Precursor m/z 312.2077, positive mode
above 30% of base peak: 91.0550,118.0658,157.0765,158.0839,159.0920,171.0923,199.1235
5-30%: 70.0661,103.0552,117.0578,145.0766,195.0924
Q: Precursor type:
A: [M+H]+
Q: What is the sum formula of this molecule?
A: C19H25N3O
Q: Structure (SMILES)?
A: CC(C)CC(=O)N1CCCC(c2nc(-c3ccccc3)c[nH]2)C1
Q: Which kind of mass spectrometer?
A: Bruker timsTOF Pro 2
Q: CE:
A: 60 eV
Q: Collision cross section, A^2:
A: 178.2
